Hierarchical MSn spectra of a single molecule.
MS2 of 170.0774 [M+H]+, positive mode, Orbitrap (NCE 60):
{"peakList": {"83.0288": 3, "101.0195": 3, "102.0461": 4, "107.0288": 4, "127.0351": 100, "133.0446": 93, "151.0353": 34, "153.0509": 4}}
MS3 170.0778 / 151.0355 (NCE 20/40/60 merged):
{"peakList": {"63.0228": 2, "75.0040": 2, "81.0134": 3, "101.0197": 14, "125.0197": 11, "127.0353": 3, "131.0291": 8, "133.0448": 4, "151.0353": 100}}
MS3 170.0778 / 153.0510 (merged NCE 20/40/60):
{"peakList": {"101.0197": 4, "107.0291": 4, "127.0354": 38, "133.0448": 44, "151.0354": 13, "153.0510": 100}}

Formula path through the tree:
C9H10F2N+, minus H5N gives C9H5F2+
C9H10F2N+, minus H3N gives C9H7F2+
Formula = C9H9F2N
Smiles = NC1CC1c1ccc(F)c(F)c1
